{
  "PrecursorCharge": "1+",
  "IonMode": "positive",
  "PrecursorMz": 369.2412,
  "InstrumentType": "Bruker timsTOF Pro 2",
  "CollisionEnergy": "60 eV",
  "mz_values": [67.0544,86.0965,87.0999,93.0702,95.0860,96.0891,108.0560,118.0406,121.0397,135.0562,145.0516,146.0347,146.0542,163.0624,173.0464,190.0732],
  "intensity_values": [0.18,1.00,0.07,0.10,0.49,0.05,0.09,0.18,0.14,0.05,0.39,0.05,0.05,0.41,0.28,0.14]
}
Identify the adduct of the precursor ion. [M+H]+. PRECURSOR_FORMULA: C20H29N6O+. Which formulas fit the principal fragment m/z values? 190.0732 C8H8N5O+; 173.0464 C8H5N4O+; 145.0516 C7H5N4+; 121.0397 C6H5N2O+; 95.0860 C7H11+; 93.0702 C7H9+; 86.0965 C5H12N+; 67.0544 C5H7+. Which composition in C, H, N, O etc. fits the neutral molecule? C20H28N6O. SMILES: O=C(NCC1(N2CCCCC2)CCCCC1)c1ccnc(-n2cncn2)c1. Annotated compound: N-{[1-(piperidin-1-yl)cyclohexyl]methyl}-2-(1H-1,2,4-triazol-1-yl)pyridine-4-carboxamide.
